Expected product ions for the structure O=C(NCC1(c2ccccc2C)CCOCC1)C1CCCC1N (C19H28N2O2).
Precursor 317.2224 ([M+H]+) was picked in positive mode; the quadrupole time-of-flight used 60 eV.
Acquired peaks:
77.0396	13
84.0815	21
91.0549	13
105.0705	100
115.0550	12
127.0551	15
128.0627	85
130.0773	18
141.0706	29
142.0778	21
143.0860	49
156.0942	16
Collision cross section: 176.4
